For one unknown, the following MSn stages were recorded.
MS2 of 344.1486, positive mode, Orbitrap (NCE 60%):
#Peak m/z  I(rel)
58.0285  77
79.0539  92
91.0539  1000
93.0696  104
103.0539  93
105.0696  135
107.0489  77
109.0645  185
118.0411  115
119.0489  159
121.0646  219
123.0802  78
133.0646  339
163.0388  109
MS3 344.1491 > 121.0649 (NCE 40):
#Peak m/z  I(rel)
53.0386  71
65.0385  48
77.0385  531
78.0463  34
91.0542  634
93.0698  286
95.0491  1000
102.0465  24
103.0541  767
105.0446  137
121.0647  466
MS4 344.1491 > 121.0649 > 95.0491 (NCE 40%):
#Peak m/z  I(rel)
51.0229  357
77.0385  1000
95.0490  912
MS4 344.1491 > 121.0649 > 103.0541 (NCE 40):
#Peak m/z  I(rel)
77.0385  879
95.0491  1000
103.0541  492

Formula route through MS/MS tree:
C19H22NO5+ -(C11H13NO4)-> C8H9O+ -(C2H2)-> C6H7O+
C19H22NO5+ -(C11H13NO4)-> C8H9O+ -(H2O)-> C8H7+
1. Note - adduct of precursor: [M+H]+
2. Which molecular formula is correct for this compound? C19H21NO5
3. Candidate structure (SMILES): COc1ccc(C(CO)N(C)C(=O)c2cc(C(=O)O)ccc2C)cc1
